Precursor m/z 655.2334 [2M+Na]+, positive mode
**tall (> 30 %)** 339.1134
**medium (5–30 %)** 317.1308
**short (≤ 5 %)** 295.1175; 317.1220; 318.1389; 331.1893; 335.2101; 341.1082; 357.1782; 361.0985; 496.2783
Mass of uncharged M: 316.1223. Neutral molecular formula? C17H17FN2O3. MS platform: Bruker timsTOF Pro 2. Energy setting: 20 eV. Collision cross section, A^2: 252.9.
